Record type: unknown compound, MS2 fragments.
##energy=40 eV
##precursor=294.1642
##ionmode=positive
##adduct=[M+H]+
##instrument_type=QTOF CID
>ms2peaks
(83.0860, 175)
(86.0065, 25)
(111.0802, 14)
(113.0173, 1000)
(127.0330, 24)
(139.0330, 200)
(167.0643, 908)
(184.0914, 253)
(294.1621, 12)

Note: [M+H]+ assumed; M = 294.1642 - 1.0073 = 293.1569 Da.
17 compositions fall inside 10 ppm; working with C15H23N3OS (+2.5 ppm; RDBE 6).
Peak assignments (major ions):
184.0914 C8H14N3S+, loss of C7H10O
167.0643 C8H11N2S+, loss of C7H13NO
139.0330 C6H7N2S+, loss of C9H17NO
113.0173 C4H5N2S+, loss of C11H19NO
83.0860 C6H11+, loss of C9H13N3OS
Hence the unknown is CC1(C)CC(C(=O)NC2CCN(c3nccs3)CC2)C1, corresponding to C15H23N3OS.
